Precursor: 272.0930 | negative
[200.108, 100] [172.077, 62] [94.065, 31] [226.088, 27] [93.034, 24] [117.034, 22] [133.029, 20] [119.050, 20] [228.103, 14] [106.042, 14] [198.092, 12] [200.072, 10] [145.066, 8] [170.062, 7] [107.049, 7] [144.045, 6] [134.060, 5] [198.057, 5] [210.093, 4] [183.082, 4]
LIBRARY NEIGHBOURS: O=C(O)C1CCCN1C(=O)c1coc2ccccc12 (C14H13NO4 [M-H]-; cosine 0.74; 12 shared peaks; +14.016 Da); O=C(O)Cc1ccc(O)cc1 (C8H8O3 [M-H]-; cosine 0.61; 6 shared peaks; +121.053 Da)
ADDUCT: [M-H]-
FORMULA: C15H15NO4
PRECURSOR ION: C15H14NO4-
FRAGMENTS: 228.103 C14H14NO2-; 226.088 C14H12NO2-; 200.108 C13H14NO-; 172.077 C11H10NO-; 119.050 C8H7O-; 117.034 C8H5O-; 94.065 C6H8N-; 93.034 C6H5O-
NEUTRAL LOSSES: CO2 (carbon dioxide) to 228.103, CH2O2 (formic acid (or H2O + CO)) to 226.088
GROUPS: carboxylic acid; amide; benzene ring; piperidine; furan
SMILES: O=C(O)C1CCCCN1C(=O)c1coc2ccccc12
NAME: 1-(1-benzofuran-3-carbonyl)piperidine-2-carboxylic acid
INSTRUMENT: Bruker timsTOF Pro 2
COLLISION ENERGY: 40 eV
CCS: 164.6
